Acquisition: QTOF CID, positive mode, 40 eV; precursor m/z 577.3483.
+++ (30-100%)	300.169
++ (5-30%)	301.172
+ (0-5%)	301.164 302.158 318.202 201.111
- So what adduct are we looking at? [2M+Na]+
- State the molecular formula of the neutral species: C15H23N3O2
